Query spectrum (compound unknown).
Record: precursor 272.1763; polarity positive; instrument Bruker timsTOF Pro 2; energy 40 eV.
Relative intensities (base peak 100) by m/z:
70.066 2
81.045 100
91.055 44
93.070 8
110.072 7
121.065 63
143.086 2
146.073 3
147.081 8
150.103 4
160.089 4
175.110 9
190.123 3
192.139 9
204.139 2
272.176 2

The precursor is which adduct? [M+H]+. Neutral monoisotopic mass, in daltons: 271.1685. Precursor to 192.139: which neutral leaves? C4H4N2. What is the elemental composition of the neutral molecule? C16H21N3O. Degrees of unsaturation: 8. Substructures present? methoxy, tertiary amine, benzene ring, pyrrolidine, pyrazole. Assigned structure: COc1ccccc1CC1CCCN1Cc1ccn[nH]1. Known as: 5-({2-[(2-methoxyphenyl)methyl]pyrrolidin-1-yl}methyl)-1H-pyrazole.
